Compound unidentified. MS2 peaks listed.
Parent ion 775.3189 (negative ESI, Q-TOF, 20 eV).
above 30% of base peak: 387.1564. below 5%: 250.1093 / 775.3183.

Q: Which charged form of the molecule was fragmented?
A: [2M-H]-
Q: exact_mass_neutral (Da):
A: 388.1634
Q: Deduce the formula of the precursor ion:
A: C40H47N4O12-
Q: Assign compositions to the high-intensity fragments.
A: 387.1564 C20H23N2O6-
Q: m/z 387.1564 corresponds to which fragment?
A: C20H23N2O6-
Q: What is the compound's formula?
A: C20H24N2O6
Q: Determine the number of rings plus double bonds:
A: 10
Q: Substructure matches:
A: carboxylic acid; amide; methoxy; benzene ring
Q: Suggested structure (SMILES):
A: COc1cc2c(cc1OC)C(CC(=O)O)N(C(=O)Cc1c(C)noc1C)CC2
